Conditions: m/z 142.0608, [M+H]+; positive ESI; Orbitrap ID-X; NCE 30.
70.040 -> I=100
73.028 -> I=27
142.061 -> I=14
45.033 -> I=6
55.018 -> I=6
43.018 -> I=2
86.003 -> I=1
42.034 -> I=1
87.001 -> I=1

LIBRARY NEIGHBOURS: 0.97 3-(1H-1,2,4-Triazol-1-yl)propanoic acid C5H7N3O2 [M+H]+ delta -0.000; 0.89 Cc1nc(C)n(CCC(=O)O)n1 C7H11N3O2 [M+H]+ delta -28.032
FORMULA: C5H7N3O2
RDBE: 4
SMILES: O=C(O)CCn1ccnn1
